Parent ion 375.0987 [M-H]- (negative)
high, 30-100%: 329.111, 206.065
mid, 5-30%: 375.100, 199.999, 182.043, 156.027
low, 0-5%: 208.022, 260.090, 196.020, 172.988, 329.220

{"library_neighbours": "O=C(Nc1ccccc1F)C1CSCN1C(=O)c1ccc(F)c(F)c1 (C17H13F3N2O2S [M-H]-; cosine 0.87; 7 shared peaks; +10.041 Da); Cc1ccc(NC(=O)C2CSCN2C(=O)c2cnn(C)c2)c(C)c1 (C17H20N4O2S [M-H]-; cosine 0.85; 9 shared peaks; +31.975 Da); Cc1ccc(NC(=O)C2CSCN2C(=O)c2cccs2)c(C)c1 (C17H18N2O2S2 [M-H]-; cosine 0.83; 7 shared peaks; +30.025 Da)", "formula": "C19H18F2N2O2S", "smiles": "Cc1ccc(NC(=O)C2CSCN2C(=O)c2cc(F)cc(F)c2)c(C)c1", "instrument": "Bruker timsTOF Pro 2", "collision_energy": "20 eV", "ccs": "186.5"}
